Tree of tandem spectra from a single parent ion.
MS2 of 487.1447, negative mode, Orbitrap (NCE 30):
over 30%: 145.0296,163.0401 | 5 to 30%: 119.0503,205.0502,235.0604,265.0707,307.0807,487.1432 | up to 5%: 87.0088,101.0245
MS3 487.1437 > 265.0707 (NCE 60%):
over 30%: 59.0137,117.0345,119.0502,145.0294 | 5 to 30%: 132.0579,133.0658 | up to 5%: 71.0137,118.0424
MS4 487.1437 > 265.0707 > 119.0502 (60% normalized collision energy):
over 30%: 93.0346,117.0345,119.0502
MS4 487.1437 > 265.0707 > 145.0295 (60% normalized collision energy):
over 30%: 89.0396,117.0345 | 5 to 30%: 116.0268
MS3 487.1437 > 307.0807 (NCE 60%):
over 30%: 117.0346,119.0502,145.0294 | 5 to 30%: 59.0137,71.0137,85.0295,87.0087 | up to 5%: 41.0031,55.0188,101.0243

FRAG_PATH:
C21H27O13- -(C8H14O7)-> C13H13O6- -(C5H6O5)-> C8H7O-
C21H27O13- -(C8H14O7)-> C13H13O6- -(C4H8O4)-> C9H5O2-
C21H27O13- -(C6H12O6)-> C15H15O7-
1. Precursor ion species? [M-H]-
2. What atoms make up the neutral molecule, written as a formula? C21H28O13
3. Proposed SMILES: O=C(C=Cc1ccc(O)cc1)OCC1OC(OC2(CO)OC(CO)C(O)C2O)C(O)C(O)C1O
